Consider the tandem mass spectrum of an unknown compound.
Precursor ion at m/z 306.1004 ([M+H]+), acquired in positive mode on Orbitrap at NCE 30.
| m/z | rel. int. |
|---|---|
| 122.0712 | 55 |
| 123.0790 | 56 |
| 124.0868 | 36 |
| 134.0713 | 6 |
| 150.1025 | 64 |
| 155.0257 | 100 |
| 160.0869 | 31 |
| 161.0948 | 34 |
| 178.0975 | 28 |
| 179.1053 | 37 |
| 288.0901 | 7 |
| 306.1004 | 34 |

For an [M+H]+ ion, the uncharged species has mass 306.1004 - 1.0073 = 305.0931 Da.
Of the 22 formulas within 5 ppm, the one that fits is C15H16ClN3O2 (+0.1 ppm, RDBE 9).
Peak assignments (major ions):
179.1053 C9H13N3O+, loss of C6H4ClO
178.0975 C9H12N3O+, loss of C6H5ClO
161.0948 C9H11N3+, loss of C6H6ClO2
160.0869 C9H10N3+, loss of C6H7ClO2
155.0257 C8H8ClO+, loss of C7H9N3O
150.1025 C8H12N3+, loss of C7H5ClO2
124.0868 C6H10N3+, loss of C9H7ClO2
123.0790 C6H9N3+, loss of C9H8ClO2
122.0712 C6H8N3+, loss of C9H9ClO2
Structural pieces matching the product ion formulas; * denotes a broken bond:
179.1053 *C(C)C(=O)NCc1cc(C)ncn1
178.0975 *C(C)C(=O)NCc1cc(C)ncn1
155.0257 *C(C)Oc1cccc(Cl)c1
124.0868 *NCc1cc(C)ncn1
ID: Cc1cc(CNC(=O)C(C)Oc2cccc(Cl)c2)ncn1  FORMULA: C15H16ClN3O2
